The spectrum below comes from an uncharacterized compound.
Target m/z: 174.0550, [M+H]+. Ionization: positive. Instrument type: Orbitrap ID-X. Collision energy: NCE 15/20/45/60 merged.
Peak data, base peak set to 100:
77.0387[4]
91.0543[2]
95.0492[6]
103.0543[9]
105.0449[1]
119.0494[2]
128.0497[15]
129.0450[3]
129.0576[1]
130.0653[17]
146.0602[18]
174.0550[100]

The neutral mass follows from [M+H]+ as 174.0550 - 1.0073 = 173.0477 Da.
One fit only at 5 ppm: C10H7NO2 (error +0.3 ppm, ring plus double bond equivalents 8).
Observed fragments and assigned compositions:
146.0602 C9H8NO+, loss of carbon monoxide (CO)
130.0653 C9H8N+, loss of carbon dioxide (CO2)
128.0497 C9H6N+, loss of formic acid (or H2O + CO) (CH2O2)
77.0387 C6H5+, loss of C4H3NO2; phenyl
Annotated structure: Quinoline-3-carboxylic acid (C10H7NO2), O=C(O)c1cnc2ccccc2c1
Is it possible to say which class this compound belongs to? Organoheterocyclic compounds / Quinolines and derivatives
